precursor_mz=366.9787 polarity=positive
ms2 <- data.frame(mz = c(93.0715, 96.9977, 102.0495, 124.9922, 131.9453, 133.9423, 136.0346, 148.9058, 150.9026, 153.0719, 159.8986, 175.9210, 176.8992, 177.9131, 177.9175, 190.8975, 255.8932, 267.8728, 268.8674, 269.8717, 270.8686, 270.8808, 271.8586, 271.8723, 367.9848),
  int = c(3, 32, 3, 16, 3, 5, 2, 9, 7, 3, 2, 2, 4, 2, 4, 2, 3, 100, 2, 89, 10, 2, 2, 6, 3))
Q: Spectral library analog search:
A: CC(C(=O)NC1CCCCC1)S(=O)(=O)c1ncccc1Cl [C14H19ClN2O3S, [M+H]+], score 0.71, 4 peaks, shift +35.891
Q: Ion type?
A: [M+H]+
Q: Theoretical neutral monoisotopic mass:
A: 365.9707
Q: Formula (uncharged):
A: C11H15BrN2O3S2
Q: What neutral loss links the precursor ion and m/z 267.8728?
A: C6H13N
Q: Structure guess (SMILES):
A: c1(S(N)(=O)=O)cc(C(=O)N(CC)CC(=C)C)sc1Br
Q: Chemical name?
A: 5-bromo-N-ethyl-N-(2-methylprop-2-en-1-yl)-4-sulfamoylthiophene-2-carboxamide
Q: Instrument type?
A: Bruker timsTOF Pro 2
Q: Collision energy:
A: 40 eV
Q: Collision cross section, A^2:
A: 172.8
